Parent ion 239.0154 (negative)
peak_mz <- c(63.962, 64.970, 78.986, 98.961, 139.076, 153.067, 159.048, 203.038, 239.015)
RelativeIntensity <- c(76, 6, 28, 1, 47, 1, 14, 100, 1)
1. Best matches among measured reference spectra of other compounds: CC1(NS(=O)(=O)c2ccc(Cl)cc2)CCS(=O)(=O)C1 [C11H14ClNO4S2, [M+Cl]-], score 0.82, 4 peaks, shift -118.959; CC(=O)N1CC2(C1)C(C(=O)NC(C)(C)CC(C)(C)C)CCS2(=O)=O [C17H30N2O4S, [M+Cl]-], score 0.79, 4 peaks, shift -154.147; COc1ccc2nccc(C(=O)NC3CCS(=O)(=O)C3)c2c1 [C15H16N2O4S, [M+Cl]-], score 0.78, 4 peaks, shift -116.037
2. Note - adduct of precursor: [M+Cl]-
3. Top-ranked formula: C8H12O4S
4. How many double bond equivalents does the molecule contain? 3
5. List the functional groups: carboxylic acid; sulfone
6. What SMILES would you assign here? O=C(O)C12CCC(C1)S(=O)(=O)CC2
7. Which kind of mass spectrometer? Orbitrap ID-X, MSn scans merged into one pseudo-MS2
8. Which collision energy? NCE 15/20/40/60 merged
